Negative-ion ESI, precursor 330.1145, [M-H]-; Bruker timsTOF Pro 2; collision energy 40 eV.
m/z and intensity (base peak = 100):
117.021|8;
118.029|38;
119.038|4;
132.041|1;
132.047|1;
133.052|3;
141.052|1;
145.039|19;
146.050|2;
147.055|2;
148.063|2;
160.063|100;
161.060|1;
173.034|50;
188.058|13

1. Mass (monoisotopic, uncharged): 331.1215
2. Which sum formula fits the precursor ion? C14H16N7OS-
3. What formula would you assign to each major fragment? 188.058 C8H6N5O-; 173.034 C7H3N5O-; 160.063 C7H6N5-
4. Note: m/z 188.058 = C8H6N5O-
5. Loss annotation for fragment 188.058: C6H10N2S
6. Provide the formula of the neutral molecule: C14H17N7OS
7. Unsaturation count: 10
8. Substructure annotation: amide, aniline nitrogen, imidazole, thiazole, pyrimidine
9. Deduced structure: Cc1nc(CN(C)C(=O)CN(C)c2ncnc3nc[nH]c23)cs1
10. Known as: N-methyl-2-[methyl(7H-purin-6-yl)amino]-N-[(2-methyl-1,3-thiazol-4-yl)methyl]acetamide
